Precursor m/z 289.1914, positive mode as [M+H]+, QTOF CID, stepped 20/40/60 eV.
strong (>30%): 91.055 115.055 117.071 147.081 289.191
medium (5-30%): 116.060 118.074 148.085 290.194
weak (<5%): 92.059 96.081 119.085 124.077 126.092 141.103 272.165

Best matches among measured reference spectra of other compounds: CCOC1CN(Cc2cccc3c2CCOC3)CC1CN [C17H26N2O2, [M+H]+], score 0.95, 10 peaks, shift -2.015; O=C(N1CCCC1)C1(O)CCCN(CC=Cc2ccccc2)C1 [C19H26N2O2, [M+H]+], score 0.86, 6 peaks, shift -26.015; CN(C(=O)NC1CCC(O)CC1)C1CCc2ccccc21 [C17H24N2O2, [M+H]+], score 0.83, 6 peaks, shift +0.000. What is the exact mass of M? 288.1838. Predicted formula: C17H24N2O2. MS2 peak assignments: 147.081 C10H11O+, 117.071 C9H9+, 115.055 C9H7+. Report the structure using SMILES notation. O=C(N)CC1CCCN(Cc2cccc3c2CCOC3)C1. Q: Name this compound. 2-{1-[(3,4-dihydro-1H-2-benzopyran-5-yl)methyl]piperidin-3-yl}acetamide.
